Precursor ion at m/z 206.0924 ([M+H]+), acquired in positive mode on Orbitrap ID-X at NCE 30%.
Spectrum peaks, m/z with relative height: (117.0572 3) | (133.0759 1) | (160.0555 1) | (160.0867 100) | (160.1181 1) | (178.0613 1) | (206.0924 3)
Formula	C10H11N3O2
Smiles	Cc1cnc2c(c1)c(C)nn2CC(=O)O
